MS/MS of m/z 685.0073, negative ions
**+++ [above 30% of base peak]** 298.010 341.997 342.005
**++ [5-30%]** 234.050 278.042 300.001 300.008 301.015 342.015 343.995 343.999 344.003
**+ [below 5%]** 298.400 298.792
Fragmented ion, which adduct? [2M-H]-
Monoisotopic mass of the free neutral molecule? 343.0081
Elemental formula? C14H11ClFNO4S
MS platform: Bruker timsTOF Pro 2
Which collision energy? 40 eV
CCS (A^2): 228.1
